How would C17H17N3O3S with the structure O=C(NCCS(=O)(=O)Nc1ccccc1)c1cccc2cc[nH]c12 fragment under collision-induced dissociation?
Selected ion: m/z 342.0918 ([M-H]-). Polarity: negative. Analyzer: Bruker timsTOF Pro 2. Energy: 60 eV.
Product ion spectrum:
strong (>30%): 92.0514 [C6H6N-]
medium (5-30%): 91.0438 [C6H5N-] 114.0353 [C8H4N-] 116.0511 [C8H6N-] 141.0464 [C9H5N2-]
weak (<5%): 159.0566 [C9H7N2O-]
